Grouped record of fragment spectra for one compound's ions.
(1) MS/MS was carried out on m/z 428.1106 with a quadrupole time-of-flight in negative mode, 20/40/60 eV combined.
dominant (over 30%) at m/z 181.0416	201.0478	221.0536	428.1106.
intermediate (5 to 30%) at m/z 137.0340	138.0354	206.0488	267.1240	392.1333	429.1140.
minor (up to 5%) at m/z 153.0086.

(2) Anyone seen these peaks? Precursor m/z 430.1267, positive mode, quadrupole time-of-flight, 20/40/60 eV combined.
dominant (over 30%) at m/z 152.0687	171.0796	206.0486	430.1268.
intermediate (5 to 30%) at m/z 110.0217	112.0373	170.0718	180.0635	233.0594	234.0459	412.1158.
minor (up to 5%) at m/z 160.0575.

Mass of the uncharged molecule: 429.1179 from 428.1106 as [M-H]-, 429.1194 from 430.1267 as [M+H]+.
1. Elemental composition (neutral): C18H19ClF3N5O2
2. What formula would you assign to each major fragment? from the [M-H]- precursor, 392.1333 C18H17F3N5O2-; 267.1240 C15H15N4O-; 206.0488 C10H9ClN3-; 181.0416 C8H6FN2O2-; 137.0340 C4H4F3N2-
3. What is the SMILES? C1(NC(=O)c2nc(-n3nc(C)cc3C)ccc2Cl)CCCN(CC(F)(F)F)C1=O
